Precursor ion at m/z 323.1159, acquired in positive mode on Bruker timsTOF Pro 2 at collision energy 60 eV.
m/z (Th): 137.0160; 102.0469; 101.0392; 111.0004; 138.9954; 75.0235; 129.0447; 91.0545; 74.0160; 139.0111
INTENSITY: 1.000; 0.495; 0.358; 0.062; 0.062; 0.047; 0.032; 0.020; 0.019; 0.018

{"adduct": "[M+H]+", "formula": "C16H19ClN2O3", "fragments": "111.0004 C6H4Cl+, 75.0235 C6H3+", "groups": "carboxylic acid; tertiary amine; benzene ring; aryl chloride", "smiles": "Cc1nc(CN(CC(=O)O)C(C)C)oc1-c1ccc(Cl)cc1"}
